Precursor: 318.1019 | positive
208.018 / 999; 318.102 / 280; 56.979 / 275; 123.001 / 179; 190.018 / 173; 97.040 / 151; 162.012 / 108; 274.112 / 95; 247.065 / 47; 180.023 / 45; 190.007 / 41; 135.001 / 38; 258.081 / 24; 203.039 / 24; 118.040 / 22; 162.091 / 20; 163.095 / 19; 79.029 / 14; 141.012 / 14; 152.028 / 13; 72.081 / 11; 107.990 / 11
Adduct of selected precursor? [M+H]+
What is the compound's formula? C14H15N5O2S
Which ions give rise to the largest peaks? 208.018 C8H6N3O2S+, 123.001 C5H3N2S+, 97.040 C4H5N2O+
Structure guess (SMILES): CC1CN(C(=O)c2csc(-c3ncccn3)n2)CC(=O)N1C
Instrument: Orbitrap ID-X, MSn scans merged into one pseudo-MS2
CE: merged NCE 20/40/45/60
